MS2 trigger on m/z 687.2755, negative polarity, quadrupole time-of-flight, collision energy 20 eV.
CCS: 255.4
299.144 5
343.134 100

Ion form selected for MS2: [2M-H]-. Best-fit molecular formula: C15H24N2O5S. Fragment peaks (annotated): 299.144 C14H23N2O3S-. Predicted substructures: carboxylic acid; amide; sulfonamide; pyrrolidine. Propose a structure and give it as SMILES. CS(=O)(=O)N1CCC(CNC(=O)C2(C(=O)O)CC3(CCC3)C2)C1.
